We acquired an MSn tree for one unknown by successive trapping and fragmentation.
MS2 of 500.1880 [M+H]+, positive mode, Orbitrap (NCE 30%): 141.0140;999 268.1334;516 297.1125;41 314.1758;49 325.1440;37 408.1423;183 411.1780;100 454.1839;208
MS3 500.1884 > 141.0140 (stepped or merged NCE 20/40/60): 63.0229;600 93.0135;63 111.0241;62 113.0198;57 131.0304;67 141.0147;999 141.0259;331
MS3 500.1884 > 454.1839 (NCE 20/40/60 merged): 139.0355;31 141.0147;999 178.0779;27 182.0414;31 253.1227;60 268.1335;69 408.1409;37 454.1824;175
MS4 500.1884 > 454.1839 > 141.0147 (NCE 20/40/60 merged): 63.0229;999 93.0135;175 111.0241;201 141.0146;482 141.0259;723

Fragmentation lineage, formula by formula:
C27H28F2NO6+ -(CH2O2)-> C26H26F2NO4+ -(C19H23NO3)-> C7H3F2O+
{"formula": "C27H27F2NO6", "name": "Firategrast", "smiles": "CCOCc1cc(OC)c(-c2ccc(CC(NC(=O)c3c(F)cccc3F)C(=O)O)cc2)c(OC)c1"}
